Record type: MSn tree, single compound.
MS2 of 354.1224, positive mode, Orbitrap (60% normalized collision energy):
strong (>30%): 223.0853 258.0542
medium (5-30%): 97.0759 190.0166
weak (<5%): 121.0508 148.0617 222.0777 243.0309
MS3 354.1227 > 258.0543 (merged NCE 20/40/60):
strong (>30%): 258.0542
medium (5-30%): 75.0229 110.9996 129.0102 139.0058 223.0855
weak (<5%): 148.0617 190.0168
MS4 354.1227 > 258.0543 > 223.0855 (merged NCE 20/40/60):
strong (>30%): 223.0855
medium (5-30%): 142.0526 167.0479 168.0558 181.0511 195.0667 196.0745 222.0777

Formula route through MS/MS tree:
C17H17ClN7+ -(C5H8N2)-> C12H9ClN5+ -(Cl)-> C12H9N5+
Question: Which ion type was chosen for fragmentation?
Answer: [M+H]+
Question: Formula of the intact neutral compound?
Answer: C17H16ClN7
Question: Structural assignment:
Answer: c12nc(-n3nc(C)cc3C)nc(Nc3ccc(Cl)cc3)c1ncn2C
